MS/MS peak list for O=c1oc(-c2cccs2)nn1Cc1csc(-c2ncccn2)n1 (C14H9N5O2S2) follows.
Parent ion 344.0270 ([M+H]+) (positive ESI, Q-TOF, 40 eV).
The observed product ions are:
86.007 58 C3H4NS+
123.002 12 C5H3N2S+
132.057 5
163.020 16
164.028 18 C7H6N3S+
176.029 47 C8H6N3S+
189.024 12
191.039 100
238.043 8
268.063 6
271.012 24
272.032 7
